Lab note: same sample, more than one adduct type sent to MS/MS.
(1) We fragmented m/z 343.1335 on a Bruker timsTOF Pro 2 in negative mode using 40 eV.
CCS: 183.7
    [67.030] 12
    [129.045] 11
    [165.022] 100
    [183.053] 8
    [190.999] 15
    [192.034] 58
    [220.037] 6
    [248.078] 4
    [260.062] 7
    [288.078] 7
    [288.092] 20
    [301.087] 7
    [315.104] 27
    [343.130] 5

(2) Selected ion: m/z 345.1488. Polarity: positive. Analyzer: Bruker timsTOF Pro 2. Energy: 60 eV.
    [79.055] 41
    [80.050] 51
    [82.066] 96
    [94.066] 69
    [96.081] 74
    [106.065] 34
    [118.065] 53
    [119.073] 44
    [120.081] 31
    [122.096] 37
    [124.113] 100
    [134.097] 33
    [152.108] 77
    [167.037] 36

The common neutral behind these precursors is 344.1408 from 343.1335 as [M-H]-, 344.1415 from 345.1488 as [M+H]+.
1. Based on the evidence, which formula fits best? C18H21ClN4O
2. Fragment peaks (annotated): from the [M-H]- precursor, 315.104 C16H16ClN4O-; 288.092 C15H15ClN3O-; 260.062 C13H11ClN3O-; 192.034 C9H7ClN3-; 67.030 C3H3N2-
3. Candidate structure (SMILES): C1(C(=O)Nc2cccc(Cl)c2-n2cccn2)CCN(C2CC2)CC1
